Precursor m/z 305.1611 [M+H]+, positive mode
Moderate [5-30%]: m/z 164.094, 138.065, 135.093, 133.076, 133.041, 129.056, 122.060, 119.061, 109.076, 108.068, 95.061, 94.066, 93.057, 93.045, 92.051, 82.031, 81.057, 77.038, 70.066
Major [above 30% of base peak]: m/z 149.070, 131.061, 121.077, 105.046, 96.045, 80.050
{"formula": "C15H20N4O3", "fragments": "149.070 C8H9N2O+; 133.076 C8H9N2+; 131.061 C8H7N2+; 121.077 C7H9N2+; 109.076 C6H9N2+; 105.046 C6H5N2+; 96.045 C5H6NO+; 80.050 C5H6N+", "smiles": "n1(C)nc2c(c1C(=O)NCc1cc(C)no1)CC(C)OC2C", "instrument": "Bruker timsTOF Pro 2", "collision_energy": "60 eV", "ccs": "175.9"}
